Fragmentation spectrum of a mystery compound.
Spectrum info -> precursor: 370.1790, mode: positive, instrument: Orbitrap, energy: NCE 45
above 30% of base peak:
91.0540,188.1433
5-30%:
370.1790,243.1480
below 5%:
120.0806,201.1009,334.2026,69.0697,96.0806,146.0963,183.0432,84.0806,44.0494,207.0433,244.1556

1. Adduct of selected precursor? [M+H]+
2. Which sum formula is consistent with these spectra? C20H24ClN5
3. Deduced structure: CC1CCN(Cc2ccccc2)CC1N(C)c1nc(Cl)nc2[nH]ccc12
